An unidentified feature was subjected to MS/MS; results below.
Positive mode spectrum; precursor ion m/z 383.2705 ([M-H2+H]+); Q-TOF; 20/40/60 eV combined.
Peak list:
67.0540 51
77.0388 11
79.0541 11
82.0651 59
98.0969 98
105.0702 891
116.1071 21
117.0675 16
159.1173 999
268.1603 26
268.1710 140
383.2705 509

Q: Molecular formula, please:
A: C24H36N2O2
Q: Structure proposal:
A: Cc1ccccc1C1(C(=O)N2CCC(OCCN3CCCC3)CC2)CCCC1
